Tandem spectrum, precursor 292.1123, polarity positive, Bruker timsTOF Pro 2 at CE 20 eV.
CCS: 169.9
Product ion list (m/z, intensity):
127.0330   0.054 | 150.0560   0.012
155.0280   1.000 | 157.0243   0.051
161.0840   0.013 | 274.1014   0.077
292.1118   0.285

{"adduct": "[M+H]+", "neutral_losses": "H2O (water) to 274.1014", "formula": "C14H17N3O2S", "smiles": "c1cc(OCC)ccc1NC(=O)CSc1nccn1C"}
